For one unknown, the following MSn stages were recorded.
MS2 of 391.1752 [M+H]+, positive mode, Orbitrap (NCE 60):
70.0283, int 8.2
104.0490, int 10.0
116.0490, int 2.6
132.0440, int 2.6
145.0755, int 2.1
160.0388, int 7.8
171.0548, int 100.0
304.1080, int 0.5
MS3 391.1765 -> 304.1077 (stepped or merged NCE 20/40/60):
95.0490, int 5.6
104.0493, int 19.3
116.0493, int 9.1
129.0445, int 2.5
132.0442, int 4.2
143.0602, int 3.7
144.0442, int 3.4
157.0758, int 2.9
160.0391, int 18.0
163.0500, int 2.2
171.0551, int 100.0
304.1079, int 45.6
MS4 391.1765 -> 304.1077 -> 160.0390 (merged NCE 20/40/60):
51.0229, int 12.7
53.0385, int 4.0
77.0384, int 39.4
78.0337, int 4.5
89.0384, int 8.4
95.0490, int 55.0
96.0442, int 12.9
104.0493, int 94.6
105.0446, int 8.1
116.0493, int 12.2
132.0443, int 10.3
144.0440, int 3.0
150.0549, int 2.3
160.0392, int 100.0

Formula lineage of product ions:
C22H23N4O3+ -(C4H9NO)-> C18H14N3O2+ -(C9H8N2)-> C9H6NO2+
Question: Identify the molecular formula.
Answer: C22H22N4O3
Question: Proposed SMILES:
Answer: Cc1c(NC(=O)c2cnn(-c3ccccc3)c2)cccc1C(=O)N1CCOCC1
